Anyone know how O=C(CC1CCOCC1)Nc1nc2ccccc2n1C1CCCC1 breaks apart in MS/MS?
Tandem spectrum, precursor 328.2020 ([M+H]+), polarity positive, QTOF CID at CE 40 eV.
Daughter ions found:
260.140:36[C14H18N3O2+] 202.135:132[C12H16N3+] 160.052:24[C8H6N3O+] 134.072:999[C7H8N3+] 83.050:79[C5H7O+]
